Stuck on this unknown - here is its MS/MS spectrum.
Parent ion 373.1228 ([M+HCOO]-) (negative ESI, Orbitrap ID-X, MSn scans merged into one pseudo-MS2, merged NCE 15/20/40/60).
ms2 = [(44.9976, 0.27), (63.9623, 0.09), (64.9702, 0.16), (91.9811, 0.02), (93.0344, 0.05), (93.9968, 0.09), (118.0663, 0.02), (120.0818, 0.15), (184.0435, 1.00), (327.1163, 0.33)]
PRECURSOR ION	C19H21N2O4S-
FRAGMENTS	327.1163 C18H19N2O2S-, 184.0435 C8H10NO2S-, 93.9968 CH4NO2S-, 64.9702 HO2S-, 63.9623 O2S-
NEUTRAL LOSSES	CH2O2 (formic acid from the adduct) to 327.1163
FORMULA	C18H20N2O2S
RDBE	10
NAME	N-[2-(1H-indol-3-yl)ethyl]-N,4-dimethylbenzenesulfonamide
SMILES	Cc1ccc(S(=O)(=O)N(C)CCc2c[nH]c3ccccc23)cc1
